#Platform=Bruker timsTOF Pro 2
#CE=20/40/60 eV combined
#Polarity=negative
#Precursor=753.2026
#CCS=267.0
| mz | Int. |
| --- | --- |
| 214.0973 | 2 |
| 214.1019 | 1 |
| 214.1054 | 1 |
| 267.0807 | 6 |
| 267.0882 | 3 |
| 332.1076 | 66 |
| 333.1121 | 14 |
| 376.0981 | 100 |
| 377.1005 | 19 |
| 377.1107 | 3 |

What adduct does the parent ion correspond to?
[2M-H]-
Neutral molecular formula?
C17H19N3O5S
Anyone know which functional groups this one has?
carboxylic acid, amide, sulfone, benzene ring, pyrazole
Propose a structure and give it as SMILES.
Cc1c(C(=O)O)cnn1-c1ccc(C(=O)N(C)C2CCS(=O)(=O)C2)cc1
